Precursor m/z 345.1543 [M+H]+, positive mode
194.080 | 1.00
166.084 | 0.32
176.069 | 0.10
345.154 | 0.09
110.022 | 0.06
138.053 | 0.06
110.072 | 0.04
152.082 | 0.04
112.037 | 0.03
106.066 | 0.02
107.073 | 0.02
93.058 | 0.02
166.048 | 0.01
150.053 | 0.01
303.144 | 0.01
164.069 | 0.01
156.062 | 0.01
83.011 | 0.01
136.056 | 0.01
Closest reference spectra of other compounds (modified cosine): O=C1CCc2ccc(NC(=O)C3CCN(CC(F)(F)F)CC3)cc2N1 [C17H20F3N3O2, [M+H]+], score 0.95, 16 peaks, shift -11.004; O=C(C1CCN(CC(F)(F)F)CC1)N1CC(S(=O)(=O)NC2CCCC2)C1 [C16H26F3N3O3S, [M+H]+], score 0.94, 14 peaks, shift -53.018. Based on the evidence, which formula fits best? C15H19F3N4O2. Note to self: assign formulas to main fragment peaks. 194.080 C8H11F3NO+, 176.069 C8H9F3N+, 166.084 C7H11F3N+, 138.053 C5H7F3N+, 112.037 C3H5F3N+, 110.022 C3H3F3N+. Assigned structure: CC(=O)Nc1cccnc1NC(=O)C1CCN(CC(F)(F)F)CC1. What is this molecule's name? N-(3-acetamidopyridin-2-yl)-1-(2,2,2-trifluoroethyl)piperidine-4-carboxamide. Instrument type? Bruker timsTOF Pro 2. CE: stepped 20/40/60 eV. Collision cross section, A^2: 175.8.
